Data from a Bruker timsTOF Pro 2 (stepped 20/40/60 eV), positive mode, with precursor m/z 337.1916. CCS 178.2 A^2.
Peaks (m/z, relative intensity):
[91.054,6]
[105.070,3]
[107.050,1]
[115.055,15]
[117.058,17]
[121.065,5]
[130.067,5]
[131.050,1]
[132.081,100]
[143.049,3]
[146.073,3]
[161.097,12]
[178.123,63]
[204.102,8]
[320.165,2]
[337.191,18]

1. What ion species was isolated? [M+H]+
2. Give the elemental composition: C21H24N2O2
3. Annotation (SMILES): c1ccc2c(c1)CC(N)(C(=O)N1CCC(c3ccccc3OC)C1)C2
